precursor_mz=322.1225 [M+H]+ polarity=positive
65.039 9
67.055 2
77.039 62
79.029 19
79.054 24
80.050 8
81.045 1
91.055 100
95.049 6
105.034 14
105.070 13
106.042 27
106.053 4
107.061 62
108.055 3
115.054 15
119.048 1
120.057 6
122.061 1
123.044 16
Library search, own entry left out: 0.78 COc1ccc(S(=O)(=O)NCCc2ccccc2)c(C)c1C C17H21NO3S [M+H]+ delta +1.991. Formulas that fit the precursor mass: C10H22F3N3OS2 (-1.3 ppm), C15H19N3O3S (+1.6 ppm), C12H20FN3O4S (-2.0 ppm), C10H20ClN7OS (+4.3 ppm), C12H18ClF2N5O (-4.9 ppm); 51 CHNOPSFCl formulas within 10 ppm. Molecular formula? C15H19N3O3S. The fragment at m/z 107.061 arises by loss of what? C9H13NO3S. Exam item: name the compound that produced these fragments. 4-ethoxy-3-methyl-N-[1-(pyrazin-2-yl)ethyl]benzene-1-sulfonamide. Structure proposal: n1ccncc1C(C)NS(=O)(=O)c1ccc(OCC)c(C)c1. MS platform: Bruker timsTOF Pro 2. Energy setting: 60 eV. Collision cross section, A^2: 177.8.
